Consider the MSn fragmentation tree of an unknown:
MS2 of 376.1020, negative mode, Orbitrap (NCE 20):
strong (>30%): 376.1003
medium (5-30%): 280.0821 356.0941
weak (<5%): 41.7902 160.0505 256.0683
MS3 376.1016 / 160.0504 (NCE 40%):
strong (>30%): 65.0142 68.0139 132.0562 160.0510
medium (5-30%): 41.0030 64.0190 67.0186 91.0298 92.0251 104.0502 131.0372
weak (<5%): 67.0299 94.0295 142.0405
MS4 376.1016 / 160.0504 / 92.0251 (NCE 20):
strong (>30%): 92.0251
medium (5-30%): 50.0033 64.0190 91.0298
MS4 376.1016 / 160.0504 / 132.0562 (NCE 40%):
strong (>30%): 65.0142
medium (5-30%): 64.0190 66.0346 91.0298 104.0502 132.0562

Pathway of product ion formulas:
C17H13F3N5O2-, minus C9H6N5O2 gives C8H7F3-
Q: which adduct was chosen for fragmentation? [M-H]-. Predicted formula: C17H14F3N5O2. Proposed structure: O=C(Nc1cccnc1)c1cnn2c1NC(c1ccco1)CC2C(F)(F)F.
